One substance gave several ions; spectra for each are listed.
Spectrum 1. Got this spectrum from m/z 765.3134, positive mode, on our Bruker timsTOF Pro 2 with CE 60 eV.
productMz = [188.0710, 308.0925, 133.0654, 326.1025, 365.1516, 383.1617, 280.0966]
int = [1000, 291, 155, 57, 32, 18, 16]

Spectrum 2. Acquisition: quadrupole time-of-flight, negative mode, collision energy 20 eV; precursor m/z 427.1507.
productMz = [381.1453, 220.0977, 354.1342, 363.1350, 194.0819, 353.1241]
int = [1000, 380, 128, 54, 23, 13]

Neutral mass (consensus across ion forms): 382.1531 from 765.3134 as [2M+H]+, 382.1525 from 427.1507 as [M+HCOO]-
{"formula": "C21H22N2O5", "fragments": "from the [2M+H]+ precursor, 308.0925 C18H14NO4+, 188.0710 C11H10NO2+", "smiles": "COc1ccc(-c2cnc(COc3cccc(C(=O)NCC(C)O)c3)o2)cc1"}
